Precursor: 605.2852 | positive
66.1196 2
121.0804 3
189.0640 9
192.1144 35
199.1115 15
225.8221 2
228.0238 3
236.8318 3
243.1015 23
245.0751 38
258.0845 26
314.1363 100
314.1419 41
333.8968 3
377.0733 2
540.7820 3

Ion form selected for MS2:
[2M+Na]+
Molecular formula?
C16H21NO4
Annotate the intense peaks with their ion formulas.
314.1363 C16H21NNaO4+, 243.1015 C15H15O3+, 199.1115 C14H15O+, 192.1144 C12H16O2+
Which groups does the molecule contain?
carboxylic acid, amide, benzene ring
Write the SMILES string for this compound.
C(=O)(O)CN(C)C(=O)C1CCCOC1c1ccc(C)cc1
Library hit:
2-{N-methyl-1-[2-(4-methylphenyl)oxan-3-yl]formamido}acetic acid
Instrument:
Bruker timsTOF Pro 2
Which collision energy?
60 eV
CCS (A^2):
231.1
